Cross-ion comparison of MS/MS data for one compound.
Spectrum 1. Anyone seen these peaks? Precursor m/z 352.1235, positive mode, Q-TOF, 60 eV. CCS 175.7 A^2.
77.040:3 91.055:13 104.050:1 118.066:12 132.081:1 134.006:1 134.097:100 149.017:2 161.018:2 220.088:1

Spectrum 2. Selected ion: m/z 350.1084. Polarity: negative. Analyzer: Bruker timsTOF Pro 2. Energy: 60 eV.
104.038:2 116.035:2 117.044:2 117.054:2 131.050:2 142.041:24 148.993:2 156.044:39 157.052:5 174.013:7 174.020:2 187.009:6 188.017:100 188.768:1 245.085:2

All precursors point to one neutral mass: 351.1162 from 352.1235 as [M+H]+, 351.1157 from 350.1084 as [M-H]-.
Formula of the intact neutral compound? C18H17N5OS. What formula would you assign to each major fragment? from the [M-H]- precursor, 187.009 C8H3N4S-, 174.013 C8H4N3S-, 157.052 C8H5N4-, 142.041 C8H4N3-. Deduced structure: CN(C)C(=O)C(Sc1n[nH]c2nc3ccccc3n12)c1ccccc1.
